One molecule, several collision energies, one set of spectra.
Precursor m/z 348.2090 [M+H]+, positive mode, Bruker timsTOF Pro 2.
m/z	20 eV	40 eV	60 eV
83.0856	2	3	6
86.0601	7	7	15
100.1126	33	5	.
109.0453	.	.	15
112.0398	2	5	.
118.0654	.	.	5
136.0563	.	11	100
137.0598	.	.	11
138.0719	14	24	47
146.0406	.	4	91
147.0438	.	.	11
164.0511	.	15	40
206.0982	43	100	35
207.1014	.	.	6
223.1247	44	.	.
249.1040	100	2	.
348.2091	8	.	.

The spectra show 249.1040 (C13H14FN2O2+) as the strongest signal at low energy, with 136.0563 (C8H7FN+) taking its place at high energy.
1. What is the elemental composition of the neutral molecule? C19H26FN3O2
2. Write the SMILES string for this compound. O=C(NCCCC(=O)N1CCc2cc(F)ccc21)NC1CCCCC1
